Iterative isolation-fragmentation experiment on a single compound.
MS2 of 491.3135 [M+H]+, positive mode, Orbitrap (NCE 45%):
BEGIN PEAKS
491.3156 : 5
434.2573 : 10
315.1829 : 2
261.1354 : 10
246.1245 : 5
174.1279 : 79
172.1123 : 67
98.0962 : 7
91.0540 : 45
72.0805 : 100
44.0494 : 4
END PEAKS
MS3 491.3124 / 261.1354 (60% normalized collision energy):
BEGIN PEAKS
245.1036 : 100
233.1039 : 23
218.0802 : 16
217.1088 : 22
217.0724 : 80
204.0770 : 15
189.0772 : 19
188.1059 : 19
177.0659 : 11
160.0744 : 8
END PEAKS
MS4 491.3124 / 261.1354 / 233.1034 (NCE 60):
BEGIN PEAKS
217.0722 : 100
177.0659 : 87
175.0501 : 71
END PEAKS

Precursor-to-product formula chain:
C28H39N6O2+, minus C15H22N2 gives C13H17N4O2+, minus C2H4 gives C11H13N4O2+
FORMULA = C28H38N6O2
CLASS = Organoheterocyclic compounds > Piperidines > Benzylpiperidines
SMILES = COc1cc2nc(N3CCCN(C)CC3)nc(NC3CCN(Cc4ccccc4)CC3)c2cc1OC
